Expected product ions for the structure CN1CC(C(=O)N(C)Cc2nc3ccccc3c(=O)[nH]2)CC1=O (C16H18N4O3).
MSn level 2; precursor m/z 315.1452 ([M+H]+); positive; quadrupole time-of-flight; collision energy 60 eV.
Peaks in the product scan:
strong (>30%): 147.056 [C8H7N2O+]
medium (5-30%): 130.030 [C8H4NO+] 129.046 [C8H5N2+] 132.045 98.061 [C5H8NO+] 120.045 [C7H6NO+]
weak (<5%): 102.035 104.050 226.098 [C13H12N3O+] 77.040 [C6H5+] 92.050 [C6H6N+] 174.067 [C9H8N3O+]
